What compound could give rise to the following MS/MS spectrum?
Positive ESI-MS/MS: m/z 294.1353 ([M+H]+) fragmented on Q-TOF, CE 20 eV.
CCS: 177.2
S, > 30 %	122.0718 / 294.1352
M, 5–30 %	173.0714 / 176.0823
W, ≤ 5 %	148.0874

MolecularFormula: C16H15N5O. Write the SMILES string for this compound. Cc1ccnc(N2CC(c3nc(-c4ccccc4)no3)C2)n1. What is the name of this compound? 4-methyl-2-[3-(3-phenyl-1,2,4-oxadiazol-5-yl)azetidin-1-yl]pyrimidine.
